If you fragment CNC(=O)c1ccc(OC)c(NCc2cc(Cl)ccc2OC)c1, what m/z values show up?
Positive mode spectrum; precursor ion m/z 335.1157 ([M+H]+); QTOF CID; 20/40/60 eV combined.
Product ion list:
Peak m/z;Abundance
89.0388;18
91.0547;10
99.0003;9
121.0529;9
125.0159;89
136.0761;9
155.0265;100
164.0712;10
178.0739;16
193.0977;60
278.0935;14
304.0733;10
335.1153;10
Ion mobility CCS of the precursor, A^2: 176.2
